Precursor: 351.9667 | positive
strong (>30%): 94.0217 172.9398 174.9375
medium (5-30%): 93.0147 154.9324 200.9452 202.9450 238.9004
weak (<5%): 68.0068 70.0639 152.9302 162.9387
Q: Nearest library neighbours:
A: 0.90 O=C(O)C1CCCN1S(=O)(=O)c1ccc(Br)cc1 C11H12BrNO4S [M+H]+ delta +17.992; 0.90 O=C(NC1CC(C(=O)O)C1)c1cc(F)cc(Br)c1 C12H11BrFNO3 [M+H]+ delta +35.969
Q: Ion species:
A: [M+H]+
Q: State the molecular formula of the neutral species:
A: C11H11BrFNO4S
Q: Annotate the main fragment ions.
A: 172.9398 C6H3BrF+, 94.0217 C6H3F+, 93.0147 C6H2F+, 70.0639 C4H8N+
Q: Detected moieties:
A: carboxylic acid, sulfonamide, benzene ring, pyrrolidine, aryl fluoride, aryl bromide
Q: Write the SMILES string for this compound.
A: C(=O)(O)C1CCCN1S(=O)(=O)c1cccc(Br)c1F
Q: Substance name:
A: 1-(3-bromo-2-fluorobenzenesulfonyl)pyrrolidine-2-carboxylic acid
Q: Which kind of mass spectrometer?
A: Bruker timsTOF Pro 2
Q: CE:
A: 60 eV
Q: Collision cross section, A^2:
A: 158.2
